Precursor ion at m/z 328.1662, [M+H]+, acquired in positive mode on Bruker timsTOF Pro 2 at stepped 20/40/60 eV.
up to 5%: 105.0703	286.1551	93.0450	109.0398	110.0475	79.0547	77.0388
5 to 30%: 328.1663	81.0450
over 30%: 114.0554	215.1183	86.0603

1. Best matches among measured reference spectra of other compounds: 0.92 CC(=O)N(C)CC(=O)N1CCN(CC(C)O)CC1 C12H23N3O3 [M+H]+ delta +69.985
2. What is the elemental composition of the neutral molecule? C18H21N3O3
3. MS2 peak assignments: 286.1551 C16H20N3O2+, 215.1183 C13H15N2O+, 114.0554 C5H8NO2+, 105.0703 C8H9+, 86.0603 C4H8NO+, 81.0450 C4H5N2+
4. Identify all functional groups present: amide, benzene ring, pyridine
5. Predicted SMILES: CC(=O)N(C)CC(=O)Nc1cccnc1Oc1cccc(C)c1C
